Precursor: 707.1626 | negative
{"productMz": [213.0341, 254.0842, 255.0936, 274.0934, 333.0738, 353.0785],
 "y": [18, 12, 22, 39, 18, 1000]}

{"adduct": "[2M-H]-", "neutral_mass": "354.0850", "formula": "C16H16F2N2O3S", "groups": "amide, aniline nitrogen, sulfonamide, benzene ring, aryl fluoride", "smiles": "CS(=O)(=O)Nc1cccc(C(=O)NCCc2c(F)cccc2F)c1", "name": "N-[2-(2,6-difluorophenyl)ethyl]-3-methanesulfonamidobenzamide", "instrument": "Bruker timsTOF Pro 2", "collision_energy": "20/40/60 eV combined", "ccs": "242.7"}
